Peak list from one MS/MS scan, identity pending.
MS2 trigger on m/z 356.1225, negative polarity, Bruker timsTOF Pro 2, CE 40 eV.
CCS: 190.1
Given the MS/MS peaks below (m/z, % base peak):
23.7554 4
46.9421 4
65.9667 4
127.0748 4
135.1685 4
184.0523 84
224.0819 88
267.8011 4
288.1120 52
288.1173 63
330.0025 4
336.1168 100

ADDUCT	[M-H]-
FORMULA	C16H18F3N3O3
GROUPS	amide; alcohol; benzene ring; imidazole; trifluoromethyl
SMILES	O=C(c1ccc2c(c1)[nH]c(=O)n2CC(F)(F)F)N(CCO)CC1CC1
